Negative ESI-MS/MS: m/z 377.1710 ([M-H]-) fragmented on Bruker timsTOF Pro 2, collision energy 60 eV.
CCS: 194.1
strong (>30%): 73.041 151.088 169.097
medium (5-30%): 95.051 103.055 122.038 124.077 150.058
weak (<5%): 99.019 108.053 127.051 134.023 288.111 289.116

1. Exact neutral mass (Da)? 378.1791
2. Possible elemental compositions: C22H31ClOS (-0.4 ppm), C14H26F4N2O5 (+1.3 ppm), C19H26N2O6 (-2.1 ppm), C18H32FO3PS (-2.9 ppm), C15H25ClF2N6O (+9.6 ppm); 83 CHNOPSFCl formulas within 10 ppm
3. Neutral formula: C19H26N2O6
4. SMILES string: COc1ccc(C(CC(=O)O)NC(=O)CN2CCCCCC2=O)cc1OC
5. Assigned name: 3-(3,4-dimethoxyphenyl)-3-[2-(2-oxoazepan-1-yl)acetamido]propanoic acid
